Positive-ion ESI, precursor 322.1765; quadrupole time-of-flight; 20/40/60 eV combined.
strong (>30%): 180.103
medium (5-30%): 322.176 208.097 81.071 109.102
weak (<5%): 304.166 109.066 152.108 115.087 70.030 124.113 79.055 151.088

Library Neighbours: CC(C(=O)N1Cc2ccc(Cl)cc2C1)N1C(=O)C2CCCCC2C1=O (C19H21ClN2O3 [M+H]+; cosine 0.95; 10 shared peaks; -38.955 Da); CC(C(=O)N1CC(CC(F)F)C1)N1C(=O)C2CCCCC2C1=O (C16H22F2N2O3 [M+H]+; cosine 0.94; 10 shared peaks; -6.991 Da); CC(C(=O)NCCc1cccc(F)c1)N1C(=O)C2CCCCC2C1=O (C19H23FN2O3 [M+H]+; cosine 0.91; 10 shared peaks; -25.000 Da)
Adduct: [M+H]+
Neutral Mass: 321.1689
Formula: C16H23N3O4
Precursor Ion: C16H24N3O4+
Fragments: 304.166 C16H22N3O3+, 208.097 C11H14NO3+, 180.103 C10H14NO2+, 109.066 C7H9O+, 81.071 C6H9+
Neutral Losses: H2O (water) to 304.166
Rdbe: 7
Smiles: C12CCCCC1C(=O)N(C(C)C(=O)NC1CCCNC1=O)C2=O
Name: 2-(1,3-dioxo-octahydro-1H-isoindol-2-yl)-N-(2-oxopiperidin-3-yl)propanamide
